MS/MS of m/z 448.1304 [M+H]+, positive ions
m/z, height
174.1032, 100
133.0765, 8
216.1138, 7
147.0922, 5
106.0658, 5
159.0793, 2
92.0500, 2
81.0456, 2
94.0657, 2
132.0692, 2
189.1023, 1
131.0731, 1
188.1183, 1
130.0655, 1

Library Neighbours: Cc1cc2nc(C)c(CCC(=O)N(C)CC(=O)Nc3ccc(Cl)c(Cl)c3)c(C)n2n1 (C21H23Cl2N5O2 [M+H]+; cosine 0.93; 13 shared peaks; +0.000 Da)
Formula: C21H23Cl2N5O2
Fragments: 216.1138 C12H14N3O+; 174.1032 C10H12N3+
Smiles: Cc1cc2nc(C)c(CCC(=O)N(C)CC(=O)Nc3c(Cl)cccc3Cl)c(C)n2n1
Name: N-{[(2,6-dichlorophenyl)carbamoyl]methyl}-N-methyl-3-{2,5,7-trimethylpyrazolo[1,5-a]pyrimidin-6-yl}propanamide
Instrument: Bruker timsTOF Pro 2
Collision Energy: 60 eV
Ccs: 188.1
